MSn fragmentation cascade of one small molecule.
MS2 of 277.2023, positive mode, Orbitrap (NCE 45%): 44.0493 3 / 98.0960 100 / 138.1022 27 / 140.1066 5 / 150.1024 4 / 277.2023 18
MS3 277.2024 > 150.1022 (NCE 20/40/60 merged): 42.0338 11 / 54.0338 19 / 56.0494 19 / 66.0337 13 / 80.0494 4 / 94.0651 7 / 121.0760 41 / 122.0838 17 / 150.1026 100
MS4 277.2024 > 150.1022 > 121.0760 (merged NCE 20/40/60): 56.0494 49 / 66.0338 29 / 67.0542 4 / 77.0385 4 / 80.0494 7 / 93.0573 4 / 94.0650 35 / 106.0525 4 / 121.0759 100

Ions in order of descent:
C15H25N4O+ -(C7H13NO)-> C8H12N3+ -(CH3N)-> C7H9N2+
1. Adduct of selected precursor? [M+H]+
2. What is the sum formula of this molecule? C15H24N4O
3. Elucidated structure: CCc1nc(C)cc(NCC2CCN(C(C)=O)CC2)n1
